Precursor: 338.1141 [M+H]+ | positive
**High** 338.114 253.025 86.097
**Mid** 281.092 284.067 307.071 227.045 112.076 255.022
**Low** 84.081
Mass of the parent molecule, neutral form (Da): 337.1060
Predicted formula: C16H17F2N3OS
Major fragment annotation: 284.067 C12H12F2N3OS+, 253.025 C11H7F2N2OS+, 86.097 C5H12N+
What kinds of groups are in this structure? urea; benzene ring; thiazole; aryl fluoride
Please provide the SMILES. O=C(Nc1ncc(Cc2c(F)cccc2F)s1)N(C)CC1CC1
Instrument: Bruker timsTOF Pro 2
Collision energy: 20 eV
CCS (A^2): 177.8
